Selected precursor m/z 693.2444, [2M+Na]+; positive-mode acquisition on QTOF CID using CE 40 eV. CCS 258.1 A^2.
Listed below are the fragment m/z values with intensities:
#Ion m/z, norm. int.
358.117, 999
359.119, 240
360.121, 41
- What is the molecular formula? C19H17N3O3
- Precursor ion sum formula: C38H34N6NaO6+
- Main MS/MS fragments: 358.117 C19H17N3NaO3+
